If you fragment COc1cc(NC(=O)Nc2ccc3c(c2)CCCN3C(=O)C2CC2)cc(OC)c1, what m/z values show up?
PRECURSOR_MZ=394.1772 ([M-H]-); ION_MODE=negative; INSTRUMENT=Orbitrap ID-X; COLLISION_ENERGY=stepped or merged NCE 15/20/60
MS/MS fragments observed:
41.9979 / 0.03; 84.0446 / 0.05; 94.0289 / 0.02; 122.0237 / 0.03; 130.0651 / 0.09; 137.0470 / 0.55; 152.0704 / 0.54; 215.1172 / 1.00; 394.1753 / 0.05
